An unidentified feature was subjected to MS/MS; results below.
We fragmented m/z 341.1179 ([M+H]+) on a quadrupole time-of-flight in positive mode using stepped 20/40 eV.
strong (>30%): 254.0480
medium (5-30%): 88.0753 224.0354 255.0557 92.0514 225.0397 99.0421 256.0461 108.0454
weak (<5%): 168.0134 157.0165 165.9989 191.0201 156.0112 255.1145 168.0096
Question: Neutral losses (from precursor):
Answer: C4H9NO (morpholine) to 254.0480
Question: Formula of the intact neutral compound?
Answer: C15H20N2O5S
Question: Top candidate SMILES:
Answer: O=C(Nc1ccccc1S(=O)(=O)N1CCOCC1)C1CCOC1
